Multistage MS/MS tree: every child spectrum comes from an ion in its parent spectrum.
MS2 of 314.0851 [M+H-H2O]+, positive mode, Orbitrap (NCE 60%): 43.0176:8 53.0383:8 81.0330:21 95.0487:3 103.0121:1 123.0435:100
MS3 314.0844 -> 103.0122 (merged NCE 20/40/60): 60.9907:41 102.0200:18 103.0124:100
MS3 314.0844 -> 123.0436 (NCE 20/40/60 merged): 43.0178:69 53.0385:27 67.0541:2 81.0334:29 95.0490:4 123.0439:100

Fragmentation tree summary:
C17H16NO3S+ -(C10H9NOS)-> C7H7O2+
formula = C17H17NO4S
smiles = Cc1cc(C(=O)NCC(O)(c2ccsc2)c2ccco2)c(C)o1
